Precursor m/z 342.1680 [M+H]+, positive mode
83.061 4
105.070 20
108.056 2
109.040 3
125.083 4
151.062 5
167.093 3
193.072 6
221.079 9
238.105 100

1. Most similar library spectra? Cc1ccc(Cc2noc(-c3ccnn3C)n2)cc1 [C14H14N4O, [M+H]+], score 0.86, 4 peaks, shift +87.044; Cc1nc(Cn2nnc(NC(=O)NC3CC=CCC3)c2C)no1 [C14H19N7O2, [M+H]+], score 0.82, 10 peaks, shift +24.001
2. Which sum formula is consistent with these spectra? C16H19N7O2
3. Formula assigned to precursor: C16H20N7O2+
4. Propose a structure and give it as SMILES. Cc1nc(Cn2nnc(NC(=O)NC(C)c3ccccc3)c2C)no1
5. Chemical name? 3-{5-methyl-1-[(5-methyl-1,2,4-oxadiazol-3-yl)methyl]-1H-1,2,3-triazol-4-yl}-1-(1-phenylethyl)urea
6. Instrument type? Bruker timsTOF Pro 2
7. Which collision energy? 20 eV
8. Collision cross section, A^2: 181.6
